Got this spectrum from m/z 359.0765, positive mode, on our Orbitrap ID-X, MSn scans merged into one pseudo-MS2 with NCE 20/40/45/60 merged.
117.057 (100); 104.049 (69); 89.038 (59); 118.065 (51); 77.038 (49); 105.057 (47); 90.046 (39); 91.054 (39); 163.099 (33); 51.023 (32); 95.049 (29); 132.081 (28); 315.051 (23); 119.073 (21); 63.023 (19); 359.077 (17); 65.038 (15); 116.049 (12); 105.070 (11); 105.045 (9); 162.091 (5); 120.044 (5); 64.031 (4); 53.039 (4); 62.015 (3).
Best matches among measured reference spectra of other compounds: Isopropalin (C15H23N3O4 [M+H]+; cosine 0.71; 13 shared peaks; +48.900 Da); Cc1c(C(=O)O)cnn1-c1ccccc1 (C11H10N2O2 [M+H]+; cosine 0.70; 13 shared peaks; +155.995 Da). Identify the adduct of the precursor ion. [M+H]+. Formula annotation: C16H14ClF3N2O2. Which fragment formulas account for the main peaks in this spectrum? 117.057 C8H7N+, 104.049 C7H6N+, 89.038 C7H5+. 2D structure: c1cc(Oc2ncc(C(F)(F)F)cc2Cl)ccc1N1CCOCC1.
